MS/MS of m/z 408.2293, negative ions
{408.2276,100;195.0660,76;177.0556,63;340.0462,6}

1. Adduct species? [M-H]-
2. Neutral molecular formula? C24H31N3O3
3. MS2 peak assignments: 177.0556 C10H9O3-
4. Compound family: Benzene and substituted derivatives / Benzoic acids and derivatives
5. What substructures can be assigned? amide; phenol; tertiary amine; benzene ring; piperazine
6. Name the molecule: Onalespib
7. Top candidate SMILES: CC(C)c1cc(C(=O)N2Cc3ccc(CN4CCN(C)CC4)cc3C2)c(O)cc1O
8. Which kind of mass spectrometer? Orbitrap ID-X
9. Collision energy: NCE 20%
